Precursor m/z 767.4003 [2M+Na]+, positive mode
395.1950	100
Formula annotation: C21H28N2O4
Which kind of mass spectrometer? Bruker timsTOF Pro 2
Which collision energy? 60 eV
CCS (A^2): 270.6
